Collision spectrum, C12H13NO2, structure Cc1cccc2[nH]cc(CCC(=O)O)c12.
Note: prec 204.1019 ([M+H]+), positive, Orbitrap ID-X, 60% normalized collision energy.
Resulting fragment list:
strong (>30%): 55.018 [C3H3O+] 144.081 [C10H10N+]
medium (5-30%): 115.055 [C9H7+] 143.073 [C10H9N+]
weak (<5%): 91.054 117.070 129.058 [C9H7N+] 130.066 [C9H8N+] 142.066 [C10H8N+]
